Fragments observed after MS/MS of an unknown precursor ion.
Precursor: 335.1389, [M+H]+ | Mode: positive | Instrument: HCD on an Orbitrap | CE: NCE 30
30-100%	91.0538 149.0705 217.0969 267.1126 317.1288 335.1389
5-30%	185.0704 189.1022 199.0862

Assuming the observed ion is [M+H]+, M is 335.1389 - 1.0073 = 334.1316 Da.
Formula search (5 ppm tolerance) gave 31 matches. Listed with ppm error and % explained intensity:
C20H18N2O3 -0.4 ppm, 100%
C10H16F2N8O3 +0.8 ppm, 100%
C15H19ClN6O +2.2 ppm, 100%
Equal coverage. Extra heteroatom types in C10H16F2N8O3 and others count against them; C20H18N2O3 stands (-0.4 ppm, RDBE 13).
Fragment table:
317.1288 C20H17N2O2+, loss of water (H2O)
267.1126 C16H15N2O2+, loss of C4H4O
217.0969 C12H13N2O2+, loss of C8H6O
189.1022 C11H13N2O+, loss of C9H6O2
185.0704 C11H9N2O+, loss of C9H10O2
149.0705 C8H9N2O+, loss of C12H10O2
91.0538 C7H7+, loss of C13H12N2O3; benzyl/tropylium
Cleaved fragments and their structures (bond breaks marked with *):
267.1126 *C(=O)Nc1ccc(C)c(NC(=O)Cc2ccccc2)c1
217.0969 *Nc1cc(NC(=O)c2ccco2)ccc1C
91.0538 *Cc1ccccc1
Final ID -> Cc1ccc(NC(=O)c2ccco2)cc1NC(=O)Cc1ccccc1 | C20H18N2O3
